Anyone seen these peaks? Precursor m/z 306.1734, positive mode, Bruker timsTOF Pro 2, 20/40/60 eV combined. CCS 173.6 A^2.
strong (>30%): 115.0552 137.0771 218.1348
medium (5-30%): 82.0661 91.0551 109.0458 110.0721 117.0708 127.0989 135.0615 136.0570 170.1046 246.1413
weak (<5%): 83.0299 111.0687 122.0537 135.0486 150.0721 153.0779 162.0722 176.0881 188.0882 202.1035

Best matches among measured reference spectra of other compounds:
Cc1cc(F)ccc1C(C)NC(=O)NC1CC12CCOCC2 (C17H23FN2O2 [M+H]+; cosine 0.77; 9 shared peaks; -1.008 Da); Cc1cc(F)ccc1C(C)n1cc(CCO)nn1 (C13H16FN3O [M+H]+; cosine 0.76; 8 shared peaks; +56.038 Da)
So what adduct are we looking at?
[M+H]+
So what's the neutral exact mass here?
305.1652
Anyone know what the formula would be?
C15H20FN5O
Which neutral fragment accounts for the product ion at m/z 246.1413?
CH4N2O
RDBE:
8
Substructures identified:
urea; benzene ring; aryl fluoride
Write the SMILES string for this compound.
Cc1cc(F)ccc1C(C)n1cc(C(C)(C)NC(N)=O)nn1
